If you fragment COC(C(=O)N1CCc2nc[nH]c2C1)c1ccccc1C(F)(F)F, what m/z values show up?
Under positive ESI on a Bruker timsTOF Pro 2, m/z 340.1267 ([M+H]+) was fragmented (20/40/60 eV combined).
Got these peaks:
30-100%	107.061 [C6H7N2+] / 122.072 [C6H8N3+] / 159.042 [C8H6F3+] / 186.053 [C9H7F3N+] / 280.106 [C14H13F3N3+] / 340.128 [C16H17F3N3O2+]
5-30%	80.050 / 94.053 / 95.061 [C5H7N2+] / 109.045 / 127.036 [C7H5F2+] / 134.040 / 154.047 / 155.032 / 189.053 [C9H8F3O+] / 202.048 [C9H7F3NO+] / 214.059 / 234.074 [C10H11F3NO2+] / 265.095 / 308.101 [C15H13F3N3O+]
Collision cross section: 178.2
